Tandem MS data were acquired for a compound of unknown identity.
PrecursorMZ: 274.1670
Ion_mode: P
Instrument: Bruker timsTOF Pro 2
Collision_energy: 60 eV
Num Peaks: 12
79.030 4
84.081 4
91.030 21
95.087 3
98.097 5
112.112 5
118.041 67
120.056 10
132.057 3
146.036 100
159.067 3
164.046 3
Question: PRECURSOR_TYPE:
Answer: [M+H]+
Question: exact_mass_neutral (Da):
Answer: 273.1590
Question: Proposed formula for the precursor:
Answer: C14H20N5O+
Question: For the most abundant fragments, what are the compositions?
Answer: 146.036 C7H4N3O+; 120.056 C6H6N3+; 118.041 C6H4N3+; 112.112 C7H14N+; 98.097 C6H12N+
Question: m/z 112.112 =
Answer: C7H14N+
Question: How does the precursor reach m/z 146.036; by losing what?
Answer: C7H16N2
Question: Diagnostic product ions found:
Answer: 84.081 = tetrahydropyridinium (piperidine type)
Question: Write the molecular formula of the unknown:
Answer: C14H19N5O
Question: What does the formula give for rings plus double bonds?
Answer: 8
Question: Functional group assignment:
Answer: amide; primary amine; piperidine; imidazole; pyrimidine
Question: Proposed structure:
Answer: CC1CCCN(C(=O)c2cn3cccnc3n2)C1CN
